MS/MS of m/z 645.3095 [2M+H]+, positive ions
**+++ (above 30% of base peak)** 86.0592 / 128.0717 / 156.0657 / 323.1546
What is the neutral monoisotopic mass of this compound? 322.1504. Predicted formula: C14H21F3N2O3. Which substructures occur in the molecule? amide; alcohol; pyrrolidine; trifluoromethyl. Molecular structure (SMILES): CC(=O)N1CC(O)CC1C(=O)N(CCC(F)(F)F)CC1CC1. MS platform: Bruker timsTOF Pro 2. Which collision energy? 20/40/60 eV combined.
